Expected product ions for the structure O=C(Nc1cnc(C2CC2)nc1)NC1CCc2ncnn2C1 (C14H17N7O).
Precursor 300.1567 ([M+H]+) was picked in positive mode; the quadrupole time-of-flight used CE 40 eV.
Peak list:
BEGIN PEAKS
84.056 (24)
95.060 (24)
96.056 (53)
106.041 (21)
107.061 (53)
108.056 (140)
109.077 (40)
122.072 (357)
134.035 (179)
136.088 (233)
139.098 (51)
162.067 (1000)
165.078 (511)
300.155 (29)
END PEAKS
